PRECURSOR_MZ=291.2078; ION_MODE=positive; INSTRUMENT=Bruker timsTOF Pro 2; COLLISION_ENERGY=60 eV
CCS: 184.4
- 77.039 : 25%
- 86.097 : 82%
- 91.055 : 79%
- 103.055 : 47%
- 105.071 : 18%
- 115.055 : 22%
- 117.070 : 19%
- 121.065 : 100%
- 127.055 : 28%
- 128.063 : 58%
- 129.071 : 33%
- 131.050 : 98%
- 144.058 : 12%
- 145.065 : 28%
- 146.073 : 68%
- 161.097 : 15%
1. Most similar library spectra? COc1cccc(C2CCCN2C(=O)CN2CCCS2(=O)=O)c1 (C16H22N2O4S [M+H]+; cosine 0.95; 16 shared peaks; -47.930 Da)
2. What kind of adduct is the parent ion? [M+H]+
3. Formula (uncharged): C17H26N2O2
4. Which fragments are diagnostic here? 91.055 = benzyl/tropylium, 77.039 = phenyl
5. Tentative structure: COc1cccc(C2CC(NC(=O)CN(C)C(C)C)C2)c1
